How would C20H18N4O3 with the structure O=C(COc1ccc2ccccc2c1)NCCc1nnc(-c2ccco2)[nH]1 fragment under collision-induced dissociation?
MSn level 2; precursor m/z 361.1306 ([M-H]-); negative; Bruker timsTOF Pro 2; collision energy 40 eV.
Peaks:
120.057 12 C6H6N3-
142.066 11
143.051 95 C10H7O-
147.044 8
148.052 47 C7H6N3O-
160.052 11 C8H6N3O-
177.079 100 C8H9N4O-
303.126 7
CCS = 188.1
